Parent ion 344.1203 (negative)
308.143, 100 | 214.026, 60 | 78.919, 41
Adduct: [M+Cl]-
Neutral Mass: 309.1511
Formula: C15H23N3O2S
Neutral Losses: ClH (hydrogen chloride) to 308.143
Smiles: N1C(=O)CCCC1C(=O)NC(C)c1nc(C(C)(C)C)cs1
Name: (2R)-N-[1-(4-tert-butyl-1,3-thiazol-2-yl)ethyl]-6-oxopiperidine-2-carboxamide
Instrument: Orbitrap ID-X
Collision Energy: NCE 20
